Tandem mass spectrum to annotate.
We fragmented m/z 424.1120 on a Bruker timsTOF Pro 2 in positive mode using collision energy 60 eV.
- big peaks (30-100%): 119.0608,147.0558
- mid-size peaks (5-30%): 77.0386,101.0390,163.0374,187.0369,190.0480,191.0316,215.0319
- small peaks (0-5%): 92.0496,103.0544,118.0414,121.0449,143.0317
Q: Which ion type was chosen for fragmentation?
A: [M+H]+
Q: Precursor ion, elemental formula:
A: C19H17F3N3O5+
Q: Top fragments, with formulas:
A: 215.0319 C10H6F3O2+, 190.0480 C8H7F3NO+, 187.0369 C9H6F3O+, 163.0374 C7H6F3O+, 147.0558 C8H7N2O+, 119.0608 C7H7N2+, 101.0390 C8H5+, 77.0386 C6H5+
Q: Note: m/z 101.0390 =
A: C8H5+
Q: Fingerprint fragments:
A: 77.0386 = phenyl
Q: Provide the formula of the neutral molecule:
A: C19H16F3N3O5
Q: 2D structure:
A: O=C(O)CC(NC(=O)Cn1c(=O)[nH]c2ccccc21)c1ccc(OC(F)(F)F)cc1
